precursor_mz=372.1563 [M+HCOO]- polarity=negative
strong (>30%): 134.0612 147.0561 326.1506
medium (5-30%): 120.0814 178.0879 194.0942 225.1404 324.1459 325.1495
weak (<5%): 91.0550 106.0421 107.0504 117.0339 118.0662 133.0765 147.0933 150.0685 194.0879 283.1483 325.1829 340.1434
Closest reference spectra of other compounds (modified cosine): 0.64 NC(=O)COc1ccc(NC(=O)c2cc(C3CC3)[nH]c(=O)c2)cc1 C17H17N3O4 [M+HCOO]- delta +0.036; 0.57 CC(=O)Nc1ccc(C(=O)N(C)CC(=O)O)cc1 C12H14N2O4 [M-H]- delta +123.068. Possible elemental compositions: C18H21N3O3 (-0.6 ppm), C13H22ClN7O (+2.0 ppm), C15H31Cl2NS (+8.2 ppm), C13H27FNO5P (-9.1 ppm); 36 CHNOPSFCl formulas within 10 ppm. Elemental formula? C18H21N3O3. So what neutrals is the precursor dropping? CH2O2 (formic acid from the adduct) to 326.1506. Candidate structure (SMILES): CNC(=O)COc1cccc(CNC(C(N)=O)c2ccccc2)c1. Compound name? 2-[3-({[carbamoyl(phenyl)methyl]amino}methyl)phenoxy]-N-methylacetamide. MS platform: Bruker timsTOF Pro 2. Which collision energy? stepped 20/40/60 eV. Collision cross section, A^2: 187.9.
